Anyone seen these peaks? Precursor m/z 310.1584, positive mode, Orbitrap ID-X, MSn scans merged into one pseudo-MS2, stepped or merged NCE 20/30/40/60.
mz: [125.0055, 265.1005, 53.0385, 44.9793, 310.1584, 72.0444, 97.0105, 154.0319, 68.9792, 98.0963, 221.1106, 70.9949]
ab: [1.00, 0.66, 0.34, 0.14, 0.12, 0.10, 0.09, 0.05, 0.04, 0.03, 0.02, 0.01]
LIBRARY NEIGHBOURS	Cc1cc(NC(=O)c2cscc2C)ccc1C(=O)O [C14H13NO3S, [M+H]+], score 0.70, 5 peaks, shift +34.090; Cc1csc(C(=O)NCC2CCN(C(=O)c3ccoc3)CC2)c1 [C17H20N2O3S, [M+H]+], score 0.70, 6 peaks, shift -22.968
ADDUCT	[M+H]+
NEUTRAL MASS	309.1511
CANDIDATE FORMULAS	C15H23N3O2S (+0.1 ppm), C13H17F2N7 (-0.7 ppm), C13H25FNO4P (+1.9 ppm), C10H24ClN7S (+2.8 ppm), C12H21F2N3O4 (+3.6 ppm); 11 CHNOPSFCl formulas within 5 ppm
FORMULA	C15H23N3O2S
SMILES	Cc1csc(C(=O)NCC2CCN(C(=O)N(C)C)CC2)c1
